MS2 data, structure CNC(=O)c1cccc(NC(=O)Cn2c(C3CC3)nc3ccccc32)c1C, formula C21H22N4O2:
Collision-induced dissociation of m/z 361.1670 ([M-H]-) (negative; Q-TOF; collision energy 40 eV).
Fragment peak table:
less abundant (5-30%) | 132.045 197.072 156.069 171.092 155.061
abundant (>30%) | 169.077 189.067 157.077
